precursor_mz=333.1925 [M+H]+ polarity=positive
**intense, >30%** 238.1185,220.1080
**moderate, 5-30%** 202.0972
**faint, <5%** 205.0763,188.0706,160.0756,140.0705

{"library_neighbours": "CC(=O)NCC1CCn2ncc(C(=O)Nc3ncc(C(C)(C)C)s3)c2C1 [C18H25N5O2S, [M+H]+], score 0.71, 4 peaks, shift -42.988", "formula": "C17H24N4O3", "precursor_ion": "C17H25N4O3+", "fragments": "220.1080 C11H14N3O2+, 202.0972 C11H12N3O+", "smiles": "CC(=O)NCC1CCn2ncc(C(=O)N3CCOCC34CC4)c2C1", "instrument": "Orbitrap ID-X", "collision_energy": "NCE 30%"}
